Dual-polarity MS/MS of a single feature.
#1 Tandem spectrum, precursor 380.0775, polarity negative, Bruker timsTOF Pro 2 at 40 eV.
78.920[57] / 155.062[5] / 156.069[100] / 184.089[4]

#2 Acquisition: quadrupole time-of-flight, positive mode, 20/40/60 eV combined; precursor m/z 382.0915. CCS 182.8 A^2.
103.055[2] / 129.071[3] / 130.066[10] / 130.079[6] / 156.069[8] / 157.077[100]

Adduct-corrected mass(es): 381.0848 from 380.0775 as [M-H]-; 381.0842 from 382.0915 as [M+H]+.
Q: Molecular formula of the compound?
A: C20H20BrN3
Q: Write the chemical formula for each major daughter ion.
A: from the [M+H]+ precursor, 157.077 C10H9N2+, 156.069 C10H8N2+, 130.079 C10H10+, 129.071 C10H9+
Q: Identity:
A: {[1-(3-bromophenyl)cyclopropyl]methyl}[(1H-imidazol-2-yl)(phenyl)methyl]amine
Q: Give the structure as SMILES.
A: Brc1cccc(C2(CNC(c3ccccc3)c3ncc[nH]3)CC2)c1
